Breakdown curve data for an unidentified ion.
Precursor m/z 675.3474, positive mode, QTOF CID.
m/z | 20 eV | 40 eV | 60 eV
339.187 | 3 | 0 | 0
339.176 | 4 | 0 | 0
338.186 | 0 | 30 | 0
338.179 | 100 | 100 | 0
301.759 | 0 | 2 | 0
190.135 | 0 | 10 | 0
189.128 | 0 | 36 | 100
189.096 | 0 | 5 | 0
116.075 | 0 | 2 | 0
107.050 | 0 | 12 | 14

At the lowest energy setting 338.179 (C18H28NO3S+) is the base peak; at the highest, 189.128 (C13H17O+) is.
adduct	[2M+H]+
formula	C18H27NO3S
name	3-({[3-(cyclohexyloxy)phenyl]methyl}amino)-1lambda6-thiane-1,1-dione
smiles	O=S1(=O)CCCC(NCc2cccc(OC3CCCCC3)c2)C1
